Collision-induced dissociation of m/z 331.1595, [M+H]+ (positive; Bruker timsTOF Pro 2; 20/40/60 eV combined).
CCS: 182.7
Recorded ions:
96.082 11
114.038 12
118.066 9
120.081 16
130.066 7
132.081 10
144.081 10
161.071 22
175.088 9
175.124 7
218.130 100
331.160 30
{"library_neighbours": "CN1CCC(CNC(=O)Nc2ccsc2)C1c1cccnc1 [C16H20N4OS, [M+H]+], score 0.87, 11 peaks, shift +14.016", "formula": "C17H22N4OS", "groups": "tertiary amine, urea, pyridine, pyrrolidine, thiophene", "smiles": "s1cc(C)c(NC(=O)NCC2CCN(C)C2c2cccnc2)c1"}
